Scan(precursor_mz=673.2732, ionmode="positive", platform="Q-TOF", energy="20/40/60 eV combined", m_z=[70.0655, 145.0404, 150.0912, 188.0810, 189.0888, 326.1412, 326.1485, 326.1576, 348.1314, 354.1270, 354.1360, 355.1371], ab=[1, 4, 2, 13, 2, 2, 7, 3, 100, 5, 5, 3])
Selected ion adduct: [2M+Na]+. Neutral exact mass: 325.1426. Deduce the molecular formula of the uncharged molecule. C18H19N3O3. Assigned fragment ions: 348.1314 C18H19N3NaO3+, 145.0404 C8H5N2O+. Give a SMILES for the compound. c1cc(C#N)ccc1OC(C)C(=O)N1CCCC1c1cc(C)no1.
